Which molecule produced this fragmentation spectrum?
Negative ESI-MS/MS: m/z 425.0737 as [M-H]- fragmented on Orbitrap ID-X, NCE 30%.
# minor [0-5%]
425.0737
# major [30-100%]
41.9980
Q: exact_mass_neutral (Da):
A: 426.0820
Q: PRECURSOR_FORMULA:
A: C20H17N4O3S2-
Q: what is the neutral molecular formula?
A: C20H18N4O3S2
Q: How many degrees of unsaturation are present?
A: 14
Q: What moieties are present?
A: sulfonamide; benzene ring; thiazole
Q: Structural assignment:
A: CCc1nc(-c2cccc(-c3noc(CNS(=O)(=O)c4ccccc4)n3)c2)cs1
Q: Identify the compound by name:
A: N-({3-[3-(2-ETHYL-1,3-THIAZOL-4-YL)PHENYL]-1,2,4-OXADIAZOL-5-YL}METHYL)BENZENESULFONAMIDE
